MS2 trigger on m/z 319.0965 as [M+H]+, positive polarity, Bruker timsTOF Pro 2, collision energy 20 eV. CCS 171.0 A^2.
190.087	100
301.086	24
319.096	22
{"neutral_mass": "318.0884", "formula": "C15H15ClN4O2", "smiles": "O=C1COc2ccccc2CN1CCNc1ncc(Cl)cn1"}
